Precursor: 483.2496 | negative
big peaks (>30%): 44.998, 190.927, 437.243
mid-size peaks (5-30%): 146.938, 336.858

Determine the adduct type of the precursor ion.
[M+HCOO]-
Possible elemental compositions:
C23H38ClF3O2 (+0.4 ppm), C14H34F4N8OS (+0.4 ppm), C26H34N2O4 (-1.1 ppm), C21H37F3N2O2S (-3.2 ppm), C20H40Cl2N4O2 (-3.3 ppm); 41 CHNOPSFCl formulas within 5 ppm
Formula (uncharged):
C26H34N2O4
Which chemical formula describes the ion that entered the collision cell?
C27H35N2O6-
Assign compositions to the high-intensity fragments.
437.243 C26H33N2O4-
What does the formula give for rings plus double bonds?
11
Structure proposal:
COc1ccc(C(=O)NCC2(C)CC(NC(=O)c3ccc(OC)cc3)CC(C)(C)C2)cc1
Which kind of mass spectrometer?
Orbitrap ID-X
Collision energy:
NCE 15%
